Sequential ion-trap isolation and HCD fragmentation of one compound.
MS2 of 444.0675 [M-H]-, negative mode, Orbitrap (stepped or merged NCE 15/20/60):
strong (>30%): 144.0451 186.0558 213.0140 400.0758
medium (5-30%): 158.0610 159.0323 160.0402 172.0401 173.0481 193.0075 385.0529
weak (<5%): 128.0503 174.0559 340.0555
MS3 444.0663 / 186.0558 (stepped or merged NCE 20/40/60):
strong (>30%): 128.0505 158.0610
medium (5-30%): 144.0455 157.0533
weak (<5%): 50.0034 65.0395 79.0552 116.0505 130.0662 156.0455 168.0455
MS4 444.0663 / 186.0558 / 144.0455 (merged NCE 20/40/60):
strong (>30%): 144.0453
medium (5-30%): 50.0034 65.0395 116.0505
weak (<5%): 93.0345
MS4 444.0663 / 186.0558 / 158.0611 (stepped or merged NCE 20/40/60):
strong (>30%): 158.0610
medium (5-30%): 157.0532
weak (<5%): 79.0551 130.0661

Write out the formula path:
C20H12F6NO4-, minus C9H4F6O2 gives C11H8NO2-, minus C2H2O gives C9H6NO-
C20H12F6NO4-, minus C9H4F6O2 gives C11H8NO2-, minus CO gives C10H8NO-
- Predicted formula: C20H13F6NO4
- Top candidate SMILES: c1cc(COc2ccc(C=C(C#N)C(=O)O)cc2OC)c(C(F)(F)F)cc1C(F)(F)F
- What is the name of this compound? PROTAC ERRalpha ligand 2
